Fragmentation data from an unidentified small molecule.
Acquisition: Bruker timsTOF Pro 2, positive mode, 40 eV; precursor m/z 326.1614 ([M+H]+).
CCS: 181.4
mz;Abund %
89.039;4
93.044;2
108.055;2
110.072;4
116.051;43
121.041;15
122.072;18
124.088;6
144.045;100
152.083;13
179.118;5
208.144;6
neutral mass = 325.1539
fragments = 144.045 C9H6NO+, 122.072 C6H8N3+, 116.051 C8H6N+
formula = C17H19N5O2
rdbe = 11
groups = amide, nitrile, benzene ring
smiles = [nH]1ncnc1C1CCOC1CN(C)C(=O)c1ccc(C#N)cc1C
